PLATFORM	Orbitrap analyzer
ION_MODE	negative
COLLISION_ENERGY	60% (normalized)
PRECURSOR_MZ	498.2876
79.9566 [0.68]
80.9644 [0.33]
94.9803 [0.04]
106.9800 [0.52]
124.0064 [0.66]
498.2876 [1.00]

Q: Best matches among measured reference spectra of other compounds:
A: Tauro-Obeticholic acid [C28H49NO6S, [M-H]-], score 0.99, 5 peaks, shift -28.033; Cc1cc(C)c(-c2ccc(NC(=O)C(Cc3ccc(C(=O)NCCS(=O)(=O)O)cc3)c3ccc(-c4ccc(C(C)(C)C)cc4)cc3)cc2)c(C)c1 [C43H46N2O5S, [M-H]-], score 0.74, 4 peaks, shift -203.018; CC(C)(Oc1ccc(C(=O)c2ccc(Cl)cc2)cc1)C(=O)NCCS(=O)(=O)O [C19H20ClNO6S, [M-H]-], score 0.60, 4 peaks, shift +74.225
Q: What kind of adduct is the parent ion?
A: [M-H]-
Q: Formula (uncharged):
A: C26H45NO6S
Q: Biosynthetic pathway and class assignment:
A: Terpenoids; Steroids; Cholane steroids
Q: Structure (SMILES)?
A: OS(=O)(=O)CCNC(=O)CCC(C)C1CCC2C3C(O)CC4CC(O)CCC4(C)C3CCC12C
Q: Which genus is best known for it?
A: Homo
